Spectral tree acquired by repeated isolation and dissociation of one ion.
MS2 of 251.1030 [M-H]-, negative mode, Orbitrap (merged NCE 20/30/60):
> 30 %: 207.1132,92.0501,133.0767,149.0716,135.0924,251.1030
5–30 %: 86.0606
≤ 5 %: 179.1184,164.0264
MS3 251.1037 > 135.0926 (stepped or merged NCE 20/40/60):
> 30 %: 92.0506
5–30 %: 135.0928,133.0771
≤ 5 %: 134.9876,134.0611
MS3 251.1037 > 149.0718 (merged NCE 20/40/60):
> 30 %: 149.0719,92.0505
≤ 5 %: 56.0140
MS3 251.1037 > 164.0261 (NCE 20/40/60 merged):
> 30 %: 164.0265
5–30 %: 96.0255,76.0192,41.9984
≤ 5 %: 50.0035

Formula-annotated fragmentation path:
C12H15N2O4- -(C4H4O4)-> C8H11N2-
C12H15N2O4- -(C4H6O3)-> C8H9N2O-
{"formula": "C12H16N2O4", "smiles": "Cc1nc(C(=O)N(C)CC(C)O)ccc1C(=O)O"}
